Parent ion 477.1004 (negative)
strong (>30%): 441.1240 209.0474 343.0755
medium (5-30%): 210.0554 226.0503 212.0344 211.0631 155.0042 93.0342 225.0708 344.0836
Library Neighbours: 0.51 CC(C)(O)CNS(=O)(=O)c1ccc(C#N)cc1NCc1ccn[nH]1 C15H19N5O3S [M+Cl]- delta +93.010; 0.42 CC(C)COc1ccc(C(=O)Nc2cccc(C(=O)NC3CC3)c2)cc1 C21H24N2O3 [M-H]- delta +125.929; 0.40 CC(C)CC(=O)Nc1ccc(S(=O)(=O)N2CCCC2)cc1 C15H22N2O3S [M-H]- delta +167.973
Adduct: [M+Cl]-
Formula: C21H22N4O5S
Fragments: 441.1240 C21H21N4O5S-; 93.0342 C6H5O-
Smiles: c1cc(NC(=O)c2ccc(OCc3noc(C)n3)cc2)ccc1S(=O)(=O)N(C)C1CC1
Instrument: Orbitrap ID-X
Collision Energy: merged NCE 15/20/60
